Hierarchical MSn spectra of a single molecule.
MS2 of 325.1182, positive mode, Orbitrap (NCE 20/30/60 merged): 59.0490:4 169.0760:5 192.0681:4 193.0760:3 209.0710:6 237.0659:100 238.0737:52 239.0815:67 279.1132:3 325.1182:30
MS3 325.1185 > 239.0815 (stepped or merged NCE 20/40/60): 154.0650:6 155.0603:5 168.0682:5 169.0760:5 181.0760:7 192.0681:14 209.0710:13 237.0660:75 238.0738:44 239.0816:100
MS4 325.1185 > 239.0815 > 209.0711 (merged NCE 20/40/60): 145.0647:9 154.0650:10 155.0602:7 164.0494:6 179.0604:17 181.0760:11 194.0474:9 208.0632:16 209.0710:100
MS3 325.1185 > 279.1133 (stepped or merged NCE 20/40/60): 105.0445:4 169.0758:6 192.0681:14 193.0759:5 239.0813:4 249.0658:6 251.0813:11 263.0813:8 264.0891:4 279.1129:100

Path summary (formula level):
C18H17N2O4+ -(C4H6O2)-> C14H11N2O2+ -(CH2O)-> C13H9N2O+
C18H17N2O4+ -(CH2O2)-> C17H15N2O2+
Question: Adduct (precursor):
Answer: [M+H]+
Question: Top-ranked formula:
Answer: C18H16N2O4
Question: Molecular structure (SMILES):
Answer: CC(C)(Oc1cc2c(cc1-c1cncc(C#N)c1)CCO2)C(=O)O
Question: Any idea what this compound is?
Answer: 2-{[5-(5-cyanopyridin-3-yl)-2,3-dihydro-1-benzofuran-6-yl]oxy}-2-methylpropanoic acid
